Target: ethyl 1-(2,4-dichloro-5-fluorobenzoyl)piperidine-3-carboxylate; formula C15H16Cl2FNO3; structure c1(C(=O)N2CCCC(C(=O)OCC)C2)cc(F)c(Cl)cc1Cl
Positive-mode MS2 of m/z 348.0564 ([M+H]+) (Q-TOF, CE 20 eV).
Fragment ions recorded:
intense: 190.9468 / 302.0150 / 348.0567
moderate: 274.0201
CCS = 172.1
